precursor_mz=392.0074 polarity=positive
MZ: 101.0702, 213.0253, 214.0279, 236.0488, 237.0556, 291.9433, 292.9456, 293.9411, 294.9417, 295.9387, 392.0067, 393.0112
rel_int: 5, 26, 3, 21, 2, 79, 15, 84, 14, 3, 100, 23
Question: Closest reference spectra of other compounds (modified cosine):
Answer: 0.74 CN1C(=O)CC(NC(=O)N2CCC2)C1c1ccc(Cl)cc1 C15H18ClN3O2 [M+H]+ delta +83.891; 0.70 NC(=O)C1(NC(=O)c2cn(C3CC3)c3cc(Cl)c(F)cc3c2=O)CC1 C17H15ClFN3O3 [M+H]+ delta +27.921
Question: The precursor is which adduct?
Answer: [M+H]+
Question: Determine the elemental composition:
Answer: C16H14BrN3O2S
Question: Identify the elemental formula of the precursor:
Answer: C16H15BrN3O2S+
Question: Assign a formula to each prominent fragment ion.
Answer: 291.9433 C12H7BrNOS+; 236.0488 C10H10N3O2S+; 101.0702 C4H9N2O+
Question: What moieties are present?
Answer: amide, lactam, benzene ring, pyridine, piperazine, aryl bromide
Question: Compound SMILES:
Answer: O=C1CN(C(=O)c2cccnc2Sc2ccc(Br)cc2)CCN1
Question: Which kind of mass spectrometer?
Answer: Bruker timsTOF Pro 2
Question: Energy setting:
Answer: 20 eV
Question: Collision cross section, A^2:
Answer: 182.3
